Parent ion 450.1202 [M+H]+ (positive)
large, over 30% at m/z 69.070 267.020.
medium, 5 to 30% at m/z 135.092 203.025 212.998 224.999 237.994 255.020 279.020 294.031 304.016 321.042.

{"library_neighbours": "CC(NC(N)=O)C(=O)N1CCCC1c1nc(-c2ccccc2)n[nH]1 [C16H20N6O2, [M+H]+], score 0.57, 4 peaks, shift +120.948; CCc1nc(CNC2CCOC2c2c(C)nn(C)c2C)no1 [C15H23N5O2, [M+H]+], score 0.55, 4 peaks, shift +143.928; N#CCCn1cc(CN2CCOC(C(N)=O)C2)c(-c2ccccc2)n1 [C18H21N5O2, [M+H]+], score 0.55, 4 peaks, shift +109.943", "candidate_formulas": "C11H25Cl2N9O4S (+0.4 ppm), C19H21Cl2N7O2 (-1.0 ppm), C17H25ClFN5O2S2 (+1.6 ppm), C17H25ClF4NO4P (-3.7 ppm), C12H25ClF5N5OS2 (+4.5 ppm); 138 CHNOPSFCl formulas within 5 ppm", "formula": "C19H21Cl2N7O2", "fragments": "321.042 C13H11Cl2N6+, 255.020 C10H9Cl2N4+, 237.994 C10H6Cl2N3+, 135.092 C8H11N2+, 69.070 C5H9+", "smiles": "O=C(CCCCCn1cc(Nc2ncc(Cl)c(Nc3ccc(Cl)cc3)n2)cn1)NO", "name": "JAK/HDAC-IN-1", "instrument": "Orbitrap ID-X", "collision_energy": "NCE 60"}
